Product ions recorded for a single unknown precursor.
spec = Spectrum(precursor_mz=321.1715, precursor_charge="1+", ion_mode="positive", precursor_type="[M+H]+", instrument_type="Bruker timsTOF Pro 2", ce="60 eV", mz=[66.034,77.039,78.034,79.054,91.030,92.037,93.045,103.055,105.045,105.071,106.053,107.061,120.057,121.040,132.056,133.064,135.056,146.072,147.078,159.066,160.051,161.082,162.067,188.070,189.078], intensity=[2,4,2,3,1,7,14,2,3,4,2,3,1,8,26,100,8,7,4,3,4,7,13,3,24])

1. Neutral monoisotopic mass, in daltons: 320.1637
2. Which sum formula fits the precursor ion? C19H21N4O+
3. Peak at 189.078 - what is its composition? C9H9N4O+
4. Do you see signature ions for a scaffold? 77.039 = phenyl
5. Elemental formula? C19H20N4O
6. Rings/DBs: 12
7. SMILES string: c1ccccc1CCN(CC=C)C(=O)c1cnc2[nH]c(C)nc2c1
